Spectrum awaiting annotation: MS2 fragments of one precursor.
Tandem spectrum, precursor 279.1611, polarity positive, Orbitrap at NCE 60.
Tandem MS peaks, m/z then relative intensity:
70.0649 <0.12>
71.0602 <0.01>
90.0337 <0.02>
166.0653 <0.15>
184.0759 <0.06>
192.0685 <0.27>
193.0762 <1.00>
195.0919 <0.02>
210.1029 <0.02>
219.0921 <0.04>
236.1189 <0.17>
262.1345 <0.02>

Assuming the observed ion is [M+H]+, M is 279.1611 - 1.0073 = 278.1538 Da.
Got 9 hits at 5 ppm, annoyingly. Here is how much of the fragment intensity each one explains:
C17H18N4 +2.4 ppm, 97%
C9H19F5N4 +3.0 ppm, 79%
C7H16F2N10 +3.9 ppm, 96%
C16H23ClN2 -4.1 ppm, 11%
C9H22N6O2S +4.8 ppm, 96%
Coverage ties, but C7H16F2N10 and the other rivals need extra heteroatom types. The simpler C17H18N4 is right (+2.4 ppm; RDBE 11).
Top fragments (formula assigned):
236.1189 C15H14N3+, loss of C2H5N
193.0762 C13H9N2+, loss of C4H10N2
192.0685 C13H8N2+, loss of C4H11N2
166.0653 C12H8N+, loss of C5H11N3
70.0649 C4H8N+, loss of C13H11N3
The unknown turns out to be DREADD agonist 21; its formula is C17H18N4 and its SMILES is c1ccc2c(c1)N=C(N1CCNCC1)c1ccccc1N2.
